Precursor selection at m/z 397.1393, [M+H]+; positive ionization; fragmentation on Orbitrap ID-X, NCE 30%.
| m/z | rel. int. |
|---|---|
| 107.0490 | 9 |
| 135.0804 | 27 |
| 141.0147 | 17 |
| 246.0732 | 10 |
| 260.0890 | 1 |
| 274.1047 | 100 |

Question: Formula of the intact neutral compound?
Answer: C19H22F2N2O3S
Question: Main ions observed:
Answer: 274.1047 C16H14F2NO+; 246.0732 C14H10F2NO+; 141.0147 C7H3F2O+
Question: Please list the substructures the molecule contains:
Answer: amide; sulfonamide; benzene ring; aryl fluoride
Question: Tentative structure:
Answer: CC(CNS(=O)(=O)C(C)C)c1ccc(NC(=O)c2cc(F)cc(F)c2)cc1
